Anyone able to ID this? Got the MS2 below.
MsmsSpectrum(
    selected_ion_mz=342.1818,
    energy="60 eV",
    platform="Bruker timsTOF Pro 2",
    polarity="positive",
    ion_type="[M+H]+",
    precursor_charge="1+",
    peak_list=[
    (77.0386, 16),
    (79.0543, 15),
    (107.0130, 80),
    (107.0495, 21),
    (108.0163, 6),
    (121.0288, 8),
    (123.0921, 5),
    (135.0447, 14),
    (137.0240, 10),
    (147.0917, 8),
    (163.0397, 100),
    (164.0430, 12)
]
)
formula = C19H23N3O3
smiles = Cc1nn(C)c(C)c1C1CCCN1C(=O)c1cccc2c1OCCO2
